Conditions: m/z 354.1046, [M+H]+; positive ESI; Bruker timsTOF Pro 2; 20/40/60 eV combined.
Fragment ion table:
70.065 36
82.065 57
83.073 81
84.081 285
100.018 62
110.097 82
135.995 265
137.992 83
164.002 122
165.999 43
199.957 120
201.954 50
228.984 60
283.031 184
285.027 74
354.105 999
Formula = C16H20ClN3O2S
Smiles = N#Cc1ccc(S(=O)(=O)N2CCCC2CN2CCCC2)cc1Cl
